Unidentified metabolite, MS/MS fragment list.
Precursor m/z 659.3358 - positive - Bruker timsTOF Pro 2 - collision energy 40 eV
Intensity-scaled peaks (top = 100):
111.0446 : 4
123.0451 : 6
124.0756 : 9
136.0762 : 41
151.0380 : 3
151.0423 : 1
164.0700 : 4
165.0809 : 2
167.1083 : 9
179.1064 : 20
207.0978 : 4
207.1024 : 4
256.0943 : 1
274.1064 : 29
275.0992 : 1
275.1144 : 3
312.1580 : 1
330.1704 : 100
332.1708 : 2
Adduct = [2M+H]+
Formula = C19H23NO4
Smiles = COc1ccc(NC(=O)COc2cccc(OCC(C)C)c2)cc1
